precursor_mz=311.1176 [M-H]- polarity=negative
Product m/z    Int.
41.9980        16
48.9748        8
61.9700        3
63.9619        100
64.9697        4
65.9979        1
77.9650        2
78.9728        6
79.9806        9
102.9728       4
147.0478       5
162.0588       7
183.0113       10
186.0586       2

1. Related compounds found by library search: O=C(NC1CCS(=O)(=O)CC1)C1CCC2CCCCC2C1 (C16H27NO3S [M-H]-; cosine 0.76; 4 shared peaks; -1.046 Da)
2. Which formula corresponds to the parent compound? C13H20N4O3S
3. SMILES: O=C(NS(=O)(=O)C1CCCCC1)c1cn(CC2CC2)nn1
4. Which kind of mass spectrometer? Orbitrap ID-X
5. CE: 60% (normalized)
